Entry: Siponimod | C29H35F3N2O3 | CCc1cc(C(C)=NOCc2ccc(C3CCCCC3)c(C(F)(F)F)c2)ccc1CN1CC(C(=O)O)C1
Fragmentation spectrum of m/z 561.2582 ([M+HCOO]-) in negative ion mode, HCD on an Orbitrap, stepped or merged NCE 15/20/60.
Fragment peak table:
# Mass|Abundance|ion
71.0135|5|C3H3O2-
171.0921|13|C11H11N2-
189.1032|5|C11H13N2O-
227.1044|20|
237.1093|5|C14H15F2O-
243.1127|9|C14H15N2O2-
515.2505|100|C29H34F3N2O3-
